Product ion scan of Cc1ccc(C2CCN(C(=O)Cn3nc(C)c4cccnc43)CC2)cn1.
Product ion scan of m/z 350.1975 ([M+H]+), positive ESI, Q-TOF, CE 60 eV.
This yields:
Peak: 78.034, Intensity: 0.05 / Peak: 91.055, Intensity: 0.10 / Peak: 92.050, Intensity: 0.30 / Peak: 102.034, Intensity: 0.11 / Peak: 105.045, Intensity: 0.03 / Peak: 117.058, Intensity: 0.18 / Peak: 119.061, Intensity: 0.23 / Peak: 120.081, Intensity: 0.02 / Peak: 129.045, Intensity: 0.12 / Peak: 131.073, Intensity: 0.03 / Peak: 134.097, Intensity: 0.02 / Peak: 146.072, Intensity: 1.00
